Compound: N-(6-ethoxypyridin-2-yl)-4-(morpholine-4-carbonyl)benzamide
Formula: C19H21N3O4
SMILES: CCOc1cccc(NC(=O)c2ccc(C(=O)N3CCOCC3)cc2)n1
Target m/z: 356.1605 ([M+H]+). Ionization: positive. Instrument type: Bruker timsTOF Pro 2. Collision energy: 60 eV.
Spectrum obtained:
ABUNDANT	91.055 [C7H7+]	94.029 [C5H4NO+]	103.019 [C7H3O+]	104.026	105.034 [C7H5O+]	146.060 [C9H8NO+]	162.092 [C10H12NO+]	218.082 [C12H12NO3+]
Collision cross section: 196.5
